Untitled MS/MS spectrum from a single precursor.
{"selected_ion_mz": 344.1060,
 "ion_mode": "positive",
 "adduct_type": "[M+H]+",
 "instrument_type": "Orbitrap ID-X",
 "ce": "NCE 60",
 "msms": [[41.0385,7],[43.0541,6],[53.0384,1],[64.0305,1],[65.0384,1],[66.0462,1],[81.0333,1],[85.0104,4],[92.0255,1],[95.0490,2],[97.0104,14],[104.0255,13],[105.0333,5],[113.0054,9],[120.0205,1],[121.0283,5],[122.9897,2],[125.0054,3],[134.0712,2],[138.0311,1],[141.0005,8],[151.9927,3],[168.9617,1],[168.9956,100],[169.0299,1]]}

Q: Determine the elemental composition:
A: C17H17N3O3S
Q: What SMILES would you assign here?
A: c12ccccc1[nH]c(NC(=O)c1ccccc1S(=O)(=O)CCC)n2
